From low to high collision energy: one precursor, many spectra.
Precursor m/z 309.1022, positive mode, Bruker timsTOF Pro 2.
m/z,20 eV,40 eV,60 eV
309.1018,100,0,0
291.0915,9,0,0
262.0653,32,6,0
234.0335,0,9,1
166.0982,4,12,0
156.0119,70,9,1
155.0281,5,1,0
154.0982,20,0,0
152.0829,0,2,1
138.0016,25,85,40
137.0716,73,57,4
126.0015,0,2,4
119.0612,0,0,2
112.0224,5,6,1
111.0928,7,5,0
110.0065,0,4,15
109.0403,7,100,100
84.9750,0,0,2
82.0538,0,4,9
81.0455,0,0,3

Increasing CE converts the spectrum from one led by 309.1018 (C13H17N4O3S+) to one led by 109.0403 (C5H5N2O+).
- PRECURSOR_TYPE: [M+H]+
- Composition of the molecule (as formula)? C13H16N4O3S
- Structure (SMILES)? CCn1nc(C)cc1C(=O)NCCc1nc(C(=O)O)cs1
